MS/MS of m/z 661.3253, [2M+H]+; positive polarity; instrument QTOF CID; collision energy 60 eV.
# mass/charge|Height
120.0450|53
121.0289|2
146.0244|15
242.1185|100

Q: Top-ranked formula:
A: C18H22N2O4
Q: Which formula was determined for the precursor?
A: C36H45N4O8+
Q: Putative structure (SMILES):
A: CC(NC(=O)c1ccc(NC(=O)CC2=CCCCC2)cc1)C(=O)O
